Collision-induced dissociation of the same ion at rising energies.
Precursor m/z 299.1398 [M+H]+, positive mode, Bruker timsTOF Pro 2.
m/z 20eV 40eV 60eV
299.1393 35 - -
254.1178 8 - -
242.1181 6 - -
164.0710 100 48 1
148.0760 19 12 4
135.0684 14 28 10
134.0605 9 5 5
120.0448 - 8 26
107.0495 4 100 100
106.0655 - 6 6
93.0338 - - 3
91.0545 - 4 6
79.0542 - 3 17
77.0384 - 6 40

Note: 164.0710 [C9H10NO2+] is the top peak at low CE, replaced by 107.0495 [C7H7O+] once the energy is high.
- Formula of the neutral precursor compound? C17H18N2O3
- Elucidated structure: NC(=O)COc1cccc(CN2CCOc3ccccc32)c1
